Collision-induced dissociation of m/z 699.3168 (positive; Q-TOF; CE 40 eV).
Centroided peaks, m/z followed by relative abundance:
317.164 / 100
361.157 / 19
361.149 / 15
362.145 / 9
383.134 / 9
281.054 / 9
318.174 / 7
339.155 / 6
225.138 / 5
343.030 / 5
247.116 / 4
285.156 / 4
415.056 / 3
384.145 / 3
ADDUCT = [2M+Na]+
FORMULA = C17H23FN2O4
SMILES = CCC(C(=O)O)C(=O)N1CCN(Cc2cc(F)ccc2OC)CC1
